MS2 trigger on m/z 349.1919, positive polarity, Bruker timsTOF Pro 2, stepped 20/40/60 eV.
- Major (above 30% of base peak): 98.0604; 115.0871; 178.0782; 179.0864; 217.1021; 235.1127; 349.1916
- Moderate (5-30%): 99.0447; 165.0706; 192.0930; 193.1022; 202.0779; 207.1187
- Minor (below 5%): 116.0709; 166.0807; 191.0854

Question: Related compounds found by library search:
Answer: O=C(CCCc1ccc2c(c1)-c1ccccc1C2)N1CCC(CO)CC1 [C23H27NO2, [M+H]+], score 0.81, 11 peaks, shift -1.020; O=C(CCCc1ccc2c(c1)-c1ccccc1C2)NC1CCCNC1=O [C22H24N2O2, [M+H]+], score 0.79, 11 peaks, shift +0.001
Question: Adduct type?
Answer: [M+H]+
Question: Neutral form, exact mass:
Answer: 348.1838
Question: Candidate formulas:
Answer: C22H24N2O2 (+2.4 ppm), C14H28N4O4S (+4.3 ppm), C17H25ClN6 (+4.9 ppm), C17H30FO4P (-5.6 ppm); 40 CHNOPSFCl formulas within 10 ppm
Question: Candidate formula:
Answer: C22H24N2O2
Question: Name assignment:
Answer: 4-(9H-fluoren-3-yl)-N-(6-oxopiperidin-3-yl)butanamide
Question: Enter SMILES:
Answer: O=C1CCC(NC(=O)CCCc2ccc3c(c2)-c2ccccc2C3)CN1
